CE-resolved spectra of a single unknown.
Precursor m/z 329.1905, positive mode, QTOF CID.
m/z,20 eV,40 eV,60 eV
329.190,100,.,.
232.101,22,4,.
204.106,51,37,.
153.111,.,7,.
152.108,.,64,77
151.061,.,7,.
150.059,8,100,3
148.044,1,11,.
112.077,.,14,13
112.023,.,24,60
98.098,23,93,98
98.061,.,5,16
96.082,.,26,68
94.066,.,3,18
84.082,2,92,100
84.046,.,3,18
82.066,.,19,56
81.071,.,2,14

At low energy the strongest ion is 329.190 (C16H29N2O3S+), but at high energy 84.082 (C5H10N+) outgrows it.
1. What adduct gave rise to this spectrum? [M+H]+
2. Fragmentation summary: 232.101 C10H18NO3S+, 204.106 C9H18NO2S+, 152.108 C9H14NO+, 150.059 C5H12NO2S+, 148.044 C5H10NO2S+, 112.077 C6H10NO+, 112.023 C5H6NS+, 98.098 C6H12N+
3. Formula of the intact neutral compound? C16H28N2O3S
4. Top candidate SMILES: C=C1CCN(C(=O)C2CCN(S(=O)(=O)CCCC)CC2)CC1
5. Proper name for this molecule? 1-(butane-1-sulfonyl)-4-(4-methylidenepiperidine-1-carbonyl)piperidine
